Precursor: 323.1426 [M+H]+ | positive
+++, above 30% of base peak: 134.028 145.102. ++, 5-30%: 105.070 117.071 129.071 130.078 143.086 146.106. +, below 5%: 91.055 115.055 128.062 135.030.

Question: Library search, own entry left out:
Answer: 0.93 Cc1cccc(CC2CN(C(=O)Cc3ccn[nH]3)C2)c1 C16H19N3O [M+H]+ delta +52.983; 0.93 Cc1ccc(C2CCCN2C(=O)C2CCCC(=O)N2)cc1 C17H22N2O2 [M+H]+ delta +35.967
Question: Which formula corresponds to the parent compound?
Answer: C16H22N2O3S
Question: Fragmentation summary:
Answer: 145.102 C11H13+, 134.028 C4H8NO2S+, 130.078 C10H10+, 117.071 C9H9+, 105.070 C8H9+
Question: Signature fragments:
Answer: 91.055 = benzyl/tropylium
Question: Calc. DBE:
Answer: 7
Question: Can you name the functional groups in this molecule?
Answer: amide, sulfonamide, benzene ring, pyrrolidine
Question: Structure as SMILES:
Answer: Cc1cccc(C2CCCN2C(=O)CN2CCCS2(=O)=O)c1
Question: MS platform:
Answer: Bruker timsTOF Pro 2
Question: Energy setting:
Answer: 40 eV
Question: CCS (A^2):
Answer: 174.0
